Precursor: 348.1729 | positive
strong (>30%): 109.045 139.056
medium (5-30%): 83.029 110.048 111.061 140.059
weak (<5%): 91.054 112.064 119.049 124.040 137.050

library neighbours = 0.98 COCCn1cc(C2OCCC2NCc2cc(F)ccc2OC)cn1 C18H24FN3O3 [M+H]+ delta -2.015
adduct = [M+H]+
formula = C18H22FN3O3
diagnostic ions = 109.045 = fluorobenzyl; 91.054 = benzyl/tropylium
smiles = COc1ccc(F)cc1CN1CCN(C(=O)c2c(C)noc2C)CC1
instrument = Bruker timsTOF Pro 2
collision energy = 40 eV
ccs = 186.0
